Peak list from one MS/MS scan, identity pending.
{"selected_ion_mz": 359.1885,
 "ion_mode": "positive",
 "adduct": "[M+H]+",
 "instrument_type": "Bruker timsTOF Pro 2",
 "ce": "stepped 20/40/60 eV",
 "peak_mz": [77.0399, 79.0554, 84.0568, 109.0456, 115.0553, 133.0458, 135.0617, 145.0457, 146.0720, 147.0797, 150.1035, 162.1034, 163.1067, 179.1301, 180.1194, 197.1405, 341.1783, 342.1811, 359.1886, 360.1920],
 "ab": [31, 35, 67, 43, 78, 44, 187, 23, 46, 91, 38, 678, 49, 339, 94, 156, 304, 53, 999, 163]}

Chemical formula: C19H23FN4O2. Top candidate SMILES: Cn1cnnc1C1CC(O)C(CNC(=O)CC=Cc2ccccc2F)C1.
